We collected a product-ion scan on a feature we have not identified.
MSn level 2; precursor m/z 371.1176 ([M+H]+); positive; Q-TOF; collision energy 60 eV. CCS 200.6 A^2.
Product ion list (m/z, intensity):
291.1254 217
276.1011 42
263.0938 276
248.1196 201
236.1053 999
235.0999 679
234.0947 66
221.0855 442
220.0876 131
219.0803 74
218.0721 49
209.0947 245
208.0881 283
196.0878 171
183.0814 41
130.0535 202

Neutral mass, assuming [M+H]+: 371.1176 - 1.0073 = 370.1103 Da.
Accurate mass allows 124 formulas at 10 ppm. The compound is C18H18N4O3S (+1.0 ppm, 12 rings plus double bonds).
MS2 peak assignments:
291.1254 C17H15N4O+, loss of CH4O2S
263.0938 C15H11N4O+, loss of C3H8O2S
220.0876 C14H10N3+, loss of C4H9NO3S
218.0721 C14H8N3+, loss of C4H11NO3S
130.0535 C8H6N2+, loss of C10H13N2O3S
The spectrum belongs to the C18H18N4O3S compound CCC(=O)Nc1ccc(Nc2ncnc3ccc(S(C)(=O)=O)cc23)cc1.
